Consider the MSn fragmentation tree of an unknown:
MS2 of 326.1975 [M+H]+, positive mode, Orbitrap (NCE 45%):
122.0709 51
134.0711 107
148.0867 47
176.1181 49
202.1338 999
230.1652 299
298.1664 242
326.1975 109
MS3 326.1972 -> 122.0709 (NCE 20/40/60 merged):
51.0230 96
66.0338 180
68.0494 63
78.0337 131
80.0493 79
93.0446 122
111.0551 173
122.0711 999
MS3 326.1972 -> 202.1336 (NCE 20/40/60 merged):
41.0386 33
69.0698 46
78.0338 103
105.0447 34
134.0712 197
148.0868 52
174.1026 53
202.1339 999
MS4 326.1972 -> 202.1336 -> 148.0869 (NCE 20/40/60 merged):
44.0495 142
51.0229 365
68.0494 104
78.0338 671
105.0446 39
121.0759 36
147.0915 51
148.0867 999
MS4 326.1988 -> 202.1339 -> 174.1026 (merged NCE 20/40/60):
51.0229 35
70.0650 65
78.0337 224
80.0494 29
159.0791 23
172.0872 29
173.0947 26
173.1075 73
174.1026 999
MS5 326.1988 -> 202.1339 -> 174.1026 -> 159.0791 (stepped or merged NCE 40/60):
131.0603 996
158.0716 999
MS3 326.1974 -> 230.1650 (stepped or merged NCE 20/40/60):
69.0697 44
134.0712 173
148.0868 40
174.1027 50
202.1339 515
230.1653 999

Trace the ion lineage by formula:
C18H24N5O+ -(C12H16N2O)-> C6H8N3+
C18H24N5O+ -(C6H8N2O)-> C12H16N3+ -(C4H6)-> C8H10N3+
C18H24N5O+ -(C6H8N2O)-> C12H16N3+ -(C2H4)-> C10H12N3+ -(CH3)-> C9H9N3+
C18H24N5O+ -(C4H4N2O)-> C14H20N3+
Q: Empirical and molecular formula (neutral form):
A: C18H23N5O
Q: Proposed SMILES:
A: c1cnc(OCC2CCN(c3cc(C4CCC4)ncn3)CC2)cn1
